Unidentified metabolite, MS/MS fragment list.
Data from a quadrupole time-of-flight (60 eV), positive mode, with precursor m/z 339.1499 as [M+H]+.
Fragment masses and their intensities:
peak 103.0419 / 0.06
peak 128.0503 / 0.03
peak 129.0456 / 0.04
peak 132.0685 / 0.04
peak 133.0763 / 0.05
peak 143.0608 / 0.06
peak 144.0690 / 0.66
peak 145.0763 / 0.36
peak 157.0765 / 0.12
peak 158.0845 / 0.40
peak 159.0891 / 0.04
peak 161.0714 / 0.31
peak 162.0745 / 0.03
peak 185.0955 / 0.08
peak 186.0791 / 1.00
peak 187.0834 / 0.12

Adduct [M+H]+ -> M = 339.1499 - 1.0073 = 338.1426 Da
Accurate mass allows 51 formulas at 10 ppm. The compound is C15H22N4O3S (+4.0 ppm, 7 rings plus double bonds).
Which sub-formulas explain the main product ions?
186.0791 C11H10N2O+, loss of C4H13N2O2S
158.0845 C10H10N2+, loss of C5H13N2O3S
157.0765 C10H9N2+, loss of C5H14N2O3S
145.0763 C9H9N2+, loss of C6H14N2O3S
144.0690 C9H8N2+, loss of C6H15N2O3S
143.0608 C9H7N2+, loss of C6H16N2O3S
133.0763 C8H9N2+, loss of C7H14N2O3S
Portions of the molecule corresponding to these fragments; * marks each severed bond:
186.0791 *C(=O)CCc1nc2cc(*)ccc2n1C
158.0845 *CCc1nc2cc(*)ccc2n1C
157.0765 *CCc1nc2cc(*)ccc2n1C
145.0763 *Cc1nc2cc(*)ccc2n1C
Identified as CCNC(=O)CCc1nc2cc(S(=O)(=O)N(C)C)ccc2n1C (molecular formula C15H22N4O3S).
